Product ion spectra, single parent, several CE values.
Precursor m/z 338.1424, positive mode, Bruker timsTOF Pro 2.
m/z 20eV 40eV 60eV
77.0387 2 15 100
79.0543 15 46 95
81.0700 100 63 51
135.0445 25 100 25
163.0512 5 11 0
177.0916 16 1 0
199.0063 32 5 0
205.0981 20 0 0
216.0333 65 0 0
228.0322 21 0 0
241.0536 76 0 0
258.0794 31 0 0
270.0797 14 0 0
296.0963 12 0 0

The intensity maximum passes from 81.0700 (C6H9+) at low energy to 77.0387 (C6H5+) at high energy.
ADDUCT	[M+H]+
FRAGMENTS	296.0963 C14H18NO4S+; 270.0797 C12H16NO4S+; 258.0794 C11H16NO4S+; 241.0536 C11H13O4S+; 228.0322 C9H10NO4S+; 216.0333 C8H10NO4S+; 199.0063 C8H7O4S+; 177.0916 C11H13O2+
FORMULA	C17H23NO4S
NAME	propan-2-yl 5-{[(cyclopent-2-en-1-yl)methyl]sulfamoyl}-2-methylbenzoate
SMILES	C(NS(=O)(=O)c1ccc(C)c(C(=O)OC(C)C)c1)C1C=CCC1
